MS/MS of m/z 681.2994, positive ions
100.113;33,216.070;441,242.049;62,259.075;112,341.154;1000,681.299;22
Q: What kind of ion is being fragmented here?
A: [2M+H]+
Q: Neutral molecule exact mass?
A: 340.1457
Q: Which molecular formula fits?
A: C16H24N2O4S
Q: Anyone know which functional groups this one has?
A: sulfone; urea; benzene ring
Q: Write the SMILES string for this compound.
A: C(CNC(=O)NC1CCCCC1)Oc1ccc(S(C)(=O)=O)cc1
Q: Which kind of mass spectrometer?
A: Bruker timsTOF Pro 2
Q: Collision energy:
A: 20/40/60 eV combined
Q: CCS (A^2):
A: 245.1
